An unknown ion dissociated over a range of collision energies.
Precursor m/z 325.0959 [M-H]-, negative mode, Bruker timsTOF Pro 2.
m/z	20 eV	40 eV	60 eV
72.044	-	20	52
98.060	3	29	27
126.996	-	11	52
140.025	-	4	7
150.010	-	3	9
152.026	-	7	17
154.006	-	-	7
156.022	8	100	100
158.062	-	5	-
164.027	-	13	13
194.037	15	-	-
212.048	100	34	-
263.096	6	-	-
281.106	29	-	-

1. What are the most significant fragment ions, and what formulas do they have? 281.106 C14H18ClN2O2-; 212.048 C10H11ClNO2-; 194.037 C10H9ClNO-; 164.027 C9H7ClN-; 152.026 C8H7ClN-; 98.060 C5H8NO-; 72.044 C3H6NO-
2. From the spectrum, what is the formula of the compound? C15H19ClN2O4
3. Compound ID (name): 2-({[5-chloro-2-(morpholin-4-yl)phenyl]methyl}carbamoyl)-2-methylacetic acid
4. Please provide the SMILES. CC(C(=O)O)C(=O)NCc1cc(Cl)ccc1N1CCOCC1
